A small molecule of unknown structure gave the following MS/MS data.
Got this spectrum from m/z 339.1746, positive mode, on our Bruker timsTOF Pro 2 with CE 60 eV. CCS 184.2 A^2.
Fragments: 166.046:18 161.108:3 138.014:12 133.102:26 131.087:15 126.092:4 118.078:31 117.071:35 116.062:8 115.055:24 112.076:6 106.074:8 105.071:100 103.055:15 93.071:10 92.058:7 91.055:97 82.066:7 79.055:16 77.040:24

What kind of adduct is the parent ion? [M+H]+
Neutral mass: 338.1664
What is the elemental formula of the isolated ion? C17H27N2O3S+
Key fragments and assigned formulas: 166.046 C9H10OS+, 133.102 C10H13+, 131.087 C10H11+, 118.078 C9H10+, 117.071 C9H9+, 115.055 C9H7+, 79.055 C6H7+, 77.040 C6H5+
Any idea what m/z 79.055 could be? C6H7+
Loss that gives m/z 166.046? C8H17N2O2
Do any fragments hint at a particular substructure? 77.040 = phenyl
Empirical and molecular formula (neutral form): C17H26N2O3S
Anyone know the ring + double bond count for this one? 6
Identify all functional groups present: lactam, sulfonamide, benzene ring
Enter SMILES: CN1CCC(CNS(=O)(=O)c2ccc(C(C)(C)C)cc2)CC1=O
